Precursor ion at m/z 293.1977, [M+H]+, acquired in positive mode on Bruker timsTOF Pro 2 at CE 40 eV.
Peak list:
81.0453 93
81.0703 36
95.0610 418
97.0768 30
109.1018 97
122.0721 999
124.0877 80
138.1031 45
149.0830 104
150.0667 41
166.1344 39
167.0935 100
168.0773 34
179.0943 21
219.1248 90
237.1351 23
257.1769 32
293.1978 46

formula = C15H24N4O2
smiles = CNc1nc(C)cc(C(=O)NC2CC(C)(C)OC2(C)C)n1
